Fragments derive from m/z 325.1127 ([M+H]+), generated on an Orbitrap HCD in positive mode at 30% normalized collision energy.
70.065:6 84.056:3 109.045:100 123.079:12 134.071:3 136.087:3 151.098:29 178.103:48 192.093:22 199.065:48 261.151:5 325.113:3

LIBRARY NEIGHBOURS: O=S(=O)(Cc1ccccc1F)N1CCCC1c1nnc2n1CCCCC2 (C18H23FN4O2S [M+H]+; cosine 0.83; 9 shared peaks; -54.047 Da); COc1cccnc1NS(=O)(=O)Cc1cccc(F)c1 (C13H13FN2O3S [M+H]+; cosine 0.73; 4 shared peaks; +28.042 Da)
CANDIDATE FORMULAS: C14H17FN4O2S (-0.6 ppm), C12H19F2N2O4P (+1.2 ppm), C14H14F6N2 (-2.1 ppm); 32 CHNOPSFCl formulas within 5 ppm
FORMULA: C14H17FN4O2S
FRAGMENTS: 199.065 C7H11N4OS+; 151.098 C7H11N4+; 109.045 C7H6F+
DIAGNOSTIC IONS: 109.045 = fluorobenzyl; 70.065 = pyrrolinium (proline/pyrrolidine immonium)
GROUPS: sulfonamide; benzene ring; pyrrolidine; aryl fluoride
NAME: 3-{1-[(3-FLUOROPHENYL)METHANESULFONYL]PYRROLIDIN-2-YL}-5-METHYL-4H-1,2,4-TRIAZOLE
SMILES: Cc1nc(C2CCCN2S(=O)(=O)Cc2cccc(F)c2)n[nH]1
